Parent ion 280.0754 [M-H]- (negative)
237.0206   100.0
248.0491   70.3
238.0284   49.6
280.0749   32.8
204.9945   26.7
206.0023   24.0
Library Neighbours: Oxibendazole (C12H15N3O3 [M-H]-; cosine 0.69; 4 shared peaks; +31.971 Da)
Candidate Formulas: C7H16ClN7OS (+0.4 ppm), C11H17ClFNO4 (-1.2 ppm), C12H15N3O3S (-2.6 ppm); 16 CHNOPSFCl formulas within 5 ppm
Formula: C12H15N3O3S
Precursor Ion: C12H14N3O3S-
Fragments: 248.0491 C11H10N3O2S-; 238.0284 C9H8N3O3S-; 237.0206 C9H7N3O3S-; 206.0023 C8H4N3O2S-; 204.9945 C8H3N3O2S-
Neutral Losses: CH4O (methanol) to 248.0491, C3H6 (propene) to 238.0284
Class: Organoheterocyclic compounds > Benzimidazoles
Groups: methoxy; carbamate; benzene ring; imidazole
Smiles: CCC[S+]([O-])c1ccc2nc(NC(=O)OC)[nH]c2c1
Name: Ricobendazole
Reported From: Penicillium solitum
Instrument: Orbitrap ID-X
Collision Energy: NCE 15%
